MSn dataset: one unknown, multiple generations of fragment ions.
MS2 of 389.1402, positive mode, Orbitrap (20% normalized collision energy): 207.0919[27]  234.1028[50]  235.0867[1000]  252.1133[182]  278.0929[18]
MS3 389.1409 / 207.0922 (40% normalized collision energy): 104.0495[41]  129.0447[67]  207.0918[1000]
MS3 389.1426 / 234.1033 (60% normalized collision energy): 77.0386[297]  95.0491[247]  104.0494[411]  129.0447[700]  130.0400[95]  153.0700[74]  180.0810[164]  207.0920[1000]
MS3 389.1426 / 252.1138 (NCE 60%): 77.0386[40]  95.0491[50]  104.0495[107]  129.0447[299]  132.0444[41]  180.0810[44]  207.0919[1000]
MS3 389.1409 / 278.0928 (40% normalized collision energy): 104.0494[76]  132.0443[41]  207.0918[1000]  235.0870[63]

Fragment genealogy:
C22H18FN4O2+, minus C8H7FN2O2 gives C14H11N2+
C22H18FN4O2+, minus C6H6FN gives C16H12N3O2+
Which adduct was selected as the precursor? [M+H]+. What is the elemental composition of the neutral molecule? C22H17FN4O2. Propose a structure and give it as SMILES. O=C1Nc2ccccc2C(c2ccccc2)=NC1NC(=O)Nc1ccccc1F.
